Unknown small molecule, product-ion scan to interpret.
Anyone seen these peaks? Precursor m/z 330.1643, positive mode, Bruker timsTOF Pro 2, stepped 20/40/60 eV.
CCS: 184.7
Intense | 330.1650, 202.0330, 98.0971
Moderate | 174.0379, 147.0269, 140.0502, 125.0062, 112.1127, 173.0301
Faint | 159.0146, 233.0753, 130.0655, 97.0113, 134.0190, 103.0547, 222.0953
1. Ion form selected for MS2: [M+H]+
2. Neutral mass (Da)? 329.1562
3. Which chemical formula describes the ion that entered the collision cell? C18H24N3OS+
4. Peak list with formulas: 233.0753 C12H13N2OS+, 202.0330 C11H8NOS+, 174.0379 C10H8NS+, 173.0301 C10H7NS+, 159.0146 C9H5NS+, 112.1127 C7H14N+, 98.0971 C6H12N+
5. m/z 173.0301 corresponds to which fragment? C10H7NS+
6. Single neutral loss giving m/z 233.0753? C6H11N
7. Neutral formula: C18H23N3OS
8. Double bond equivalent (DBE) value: 9
9. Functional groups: amide; tertiary amine; pyridine; piperidine; thiophene
10. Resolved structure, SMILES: CCN1CCC(NC(=O)c2ccc(-c3ccsc3)nc2C)CC1
11. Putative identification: N-(1-ethylpiperidin-4-yl)-2-methyl-6-(thiophen-3-yl)pyridine-3-carboxamide
